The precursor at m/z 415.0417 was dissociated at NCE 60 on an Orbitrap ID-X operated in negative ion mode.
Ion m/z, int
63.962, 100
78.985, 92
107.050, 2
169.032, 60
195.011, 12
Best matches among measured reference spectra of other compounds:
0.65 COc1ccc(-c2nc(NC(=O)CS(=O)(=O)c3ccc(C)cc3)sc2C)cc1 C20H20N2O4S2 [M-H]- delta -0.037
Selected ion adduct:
[M-H]-
Formula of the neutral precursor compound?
C19H16N2O5S2
MS2 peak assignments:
195.011 C9H7O3S-; 169.032 C8H9O2S-; 78.985 CH3O2S-; 63.962 O2S-
Translate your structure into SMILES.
Cc1ccc(S(=O)(=O)CC(=O)Nc2nc(-c3ccc4c(c3)OCO4)cs2)cc1
